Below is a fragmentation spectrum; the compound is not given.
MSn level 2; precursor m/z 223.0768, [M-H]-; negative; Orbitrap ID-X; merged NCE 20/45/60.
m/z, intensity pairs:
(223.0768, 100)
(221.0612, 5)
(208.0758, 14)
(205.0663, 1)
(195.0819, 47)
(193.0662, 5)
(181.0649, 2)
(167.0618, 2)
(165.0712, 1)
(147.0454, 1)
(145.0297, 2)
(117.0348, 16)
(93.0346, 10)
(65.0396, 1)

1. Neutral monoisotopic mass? 224.0837
2. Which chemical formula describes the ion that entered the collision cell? C15H11O2-
3. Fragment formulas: 195.0819 C14H11O-, 117.0348 C8H5O-, 93.0346 C6H5O-
4. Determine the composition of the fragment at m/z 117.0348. C8H5O-
5. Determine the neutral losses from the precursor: CO (carbon monoxide) to 195.0819
6. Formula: C15H12O2
7. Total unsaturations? 10
8. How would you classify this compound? Linear 1,3-diarylpropanoids
9. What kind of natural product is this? Shikimates and Phenylpropanoids; Flavonoids
10. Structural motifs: ketone; phenol; benzene ring
11. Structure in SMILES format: c1ccccc1C=CC(=O)c1ccccc1O
12. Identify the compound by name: 2'-Hydroxychalcone
